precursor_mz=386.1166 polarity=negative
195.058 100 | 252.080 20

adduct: [M-H]-
formula: C21H22ClNO4
smiles: CN(Cc1ccc(C(=O)O)cc1)C(=O)C1(c2cccc(Cl)c2)CCOCC1
name: 4-({1-[4-(3-chlorophenyl)oxan-4-yl]-N-methylformamido}methyl)benzoic acid
instrument: Bruker timsTOF Pro 2
collision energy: 40 eV
ccs: 202.8
